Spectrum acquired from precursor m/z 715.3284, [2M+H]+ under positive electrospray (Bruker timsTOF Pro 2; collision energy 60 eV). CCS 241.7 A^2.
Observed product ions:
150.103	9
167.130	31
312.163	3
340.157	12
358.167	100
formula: C18H20FN5O2
fragments: 358.167 C18H21FN5O2+; 167.130 C8H15N4+; 150.103 C8H12N3+
groups: amide, lactam, benzene ring, aryl fluoride
smiles: O=C1CC(C(=O)NCc2nnc3n2CCCCC3)c2ccc(F)cc2N1
